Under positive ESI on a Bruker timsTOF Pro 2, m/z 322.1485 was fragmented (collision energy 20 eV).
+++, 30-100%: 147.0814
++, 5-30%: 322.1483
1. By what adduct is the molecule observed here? [M+H]+
2. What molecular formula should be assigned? C17H23NO3S
3. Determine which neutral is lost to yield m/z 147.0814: C7H13NO2S
4. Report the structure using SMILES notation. O=S1(=O)CCC(N(CCc2ccc3c(c2)CCO3)C2CC2)C1
